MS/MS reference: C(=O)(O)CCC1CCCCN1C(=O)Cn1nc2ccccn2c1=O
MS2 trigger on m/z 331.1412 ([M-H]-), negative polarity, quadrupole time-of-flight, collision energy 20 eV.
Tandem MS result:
(331.140, 60) = C16H19N4O4-; (288.138, 5); (287.153, 2) = C15H19N4O2-; (226.129, 3); (211.108, 49); (156.103, 100) = C8H14NO2-; (139.089, 4)
